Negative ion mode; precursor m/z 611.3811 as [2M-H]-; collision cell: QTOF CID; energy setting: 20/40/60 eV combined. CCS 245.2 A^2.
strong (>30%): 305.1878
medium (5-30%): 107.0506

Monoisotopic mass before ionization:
306.1943
What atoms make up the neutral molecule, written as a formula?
C17H26N2O3
Assigned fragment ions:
305.1878 C17H25N2O3-, 107.0506 C7H7O-
Substructures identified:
amide, phenol, alcohol, tertiary amine, benzene ring, piperidine
Tentative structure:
C1CC(C)CCN1CC(O)CNC(=O)Cc1cccc(O)c1
